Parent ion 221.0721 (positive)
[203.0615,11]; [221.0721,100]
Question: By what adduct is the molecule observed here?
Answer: [M+H]+
Question: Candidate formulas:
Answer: C11H9FN2O2 (+0.1 ppm), C8H13ClF4 (+2.9 ppm), C13H13ClO (-3.0 ppm); 6 CHNOPSFCl formulas within 5 ppm
Question: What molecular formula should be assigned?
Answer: C11H9FN2O2
Question: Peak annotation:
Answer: 203.0615 C11H8FN2O+
Question: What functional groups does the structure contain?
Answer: carboxylic acid; benzene ring; pyrazole; aryl fluoride
Question: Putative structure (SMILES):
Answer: Cc1cc(C(=O)O)nn1-c1ccc(F)cc1
Question: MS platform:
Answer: Orbitrap ID-X
Question: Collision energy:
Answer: 20% (normalized)
